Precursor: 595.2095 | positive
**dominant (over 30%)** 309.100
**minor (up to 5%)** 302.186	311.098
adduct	[2M+Na]+
formula	C11H18N4O3S
instrument	Bruker timsTOF Pro 2
collision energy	stepped 20/40/60 eV
ccs	273.2
